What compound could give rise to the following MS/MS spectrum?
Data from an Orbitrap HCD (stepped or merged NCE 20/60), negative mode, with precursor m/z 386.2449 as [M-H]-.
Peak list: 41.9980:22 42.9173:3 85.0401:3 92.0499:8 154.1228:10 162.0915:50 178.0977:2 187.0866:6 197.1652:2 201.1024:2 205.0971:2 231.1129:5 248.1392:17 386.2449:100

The [M-H]- assignment implies a neutral mass of 386.2449 + 1.0073 = 387.2522 Da.
Candidates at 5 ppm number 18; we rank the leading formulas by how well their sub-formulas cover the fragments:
C22H33N3O3 0.0 ppm, 98%
C15H33N9OS -1.8 ppm, 90%
C17H34ClN7O +2.2 ppm, 90%
C16H34N7O2P +2.6 ppm, 88%
Fragment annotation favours C22H33N3O3, with a 0.0 ppm error and RDBE of 8.
Can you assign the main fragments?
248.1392 C13H18N3O2-, loss of C9H14O
231.1129 C13H15N2O2-, loss of C9H17NO
187.0866 C11H11N2O-, loss of C11H21NO2
162.0915 C10H12NO-, loss of C12H20N2O2
154.1228 C9H16NO-, loss of C13H16N2O2
92.0499 C6H6N-, loss of C16H26N2O3
85.0401 C3H5N2O-, loss of C19H27NO2
41.9980 CNO-, loss of C21H32N2O2; cyanate
Explained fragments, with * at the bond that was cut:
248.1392 *NCCNC(=O)c1ccc(NC(=O)C(C)C)cc1
231.1129 *CCNC(=O)c1ccc(NC(=O)C(C)C)cc1
162.0915 *c1ccc(NC(=O)C(C)C)cc1
154.1228 *NC(=O)CCC1CCCCC1
Structure: CC(C)C(=O)Nc1ccc(C(=O)NCCNC(=O)CCC2CCCCC2)cc1 (C22H33N3O3).
